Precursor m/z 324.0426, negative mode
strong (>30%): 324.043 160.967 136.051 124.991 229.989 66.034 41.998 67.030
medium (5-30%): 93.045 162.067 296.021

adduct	[M-H]-
formula	C13H13Cl2N5O
fragments	229.989 C8H6Cl2N3O-, 160.967 C5H3Cl2N2-, 136.051 C6H6N3O-, 124.991 C5H2ClN2-, 66.034 C4H4N-
smiles	O=C(c1ccn[nH]1)N1CCN(c2ncc(Cl)cc2Cl)CC1
instrument	Orbitrap ID-X
collision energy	stepped or merged NCE 20/30/60
